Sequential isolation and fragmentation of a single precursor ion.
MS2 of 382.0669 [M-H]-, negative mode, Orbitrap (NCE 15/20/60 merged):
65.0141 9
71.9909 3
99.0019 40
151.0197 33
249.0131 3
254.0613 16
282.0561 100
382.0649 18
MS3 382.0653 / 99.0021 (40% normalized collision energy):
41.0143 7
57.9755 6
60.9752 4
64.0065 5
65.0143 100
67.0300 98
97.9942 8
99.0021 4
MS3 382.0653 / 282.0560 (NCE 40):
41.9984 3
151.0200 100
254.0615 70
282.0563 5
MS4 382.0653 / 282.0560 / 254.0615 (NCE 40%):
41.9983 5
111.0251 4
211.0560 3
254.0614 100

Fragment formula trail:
C19H13FN3O3S-, minus C16H10FNO3 gives C3H3N2S-
{"formula": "C19H14FN3O3S", "class": "Isoindoles and derivatives / Isoindolines", "smiles": "c12ccccc1CN(C(C(=O)Nc1nccs1)c1cc(F)ccc1O)C2=O"}
